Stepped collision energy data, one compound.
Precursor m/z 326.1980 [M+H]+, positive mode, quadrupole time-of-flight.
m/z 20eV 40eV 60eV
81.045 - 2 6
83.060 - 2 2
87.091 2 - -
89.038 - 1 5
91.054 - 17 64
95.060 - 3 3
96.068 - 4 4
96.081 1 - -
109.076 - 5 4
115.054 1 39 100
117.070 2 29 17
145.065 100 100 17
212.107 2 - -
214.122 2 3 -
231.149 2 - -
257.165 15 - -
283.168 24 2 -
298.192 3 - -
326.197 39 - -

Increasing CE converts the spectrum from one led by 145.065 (C10H9O+) to one led by 115.054 (C9H7+).
- Determine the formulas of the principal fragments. 257.165 C16H21N2O+; 145.065 C10H9O+; 117.070 C9H9+; 115.054 C9H7+; 91.054 C7H7+
- Which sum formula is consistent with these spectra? C18H23N5O
- Connectivity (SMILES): CN(C)C1CN(C(=O)c2cccc(C3CC3)c2)CC1n1ccnn1
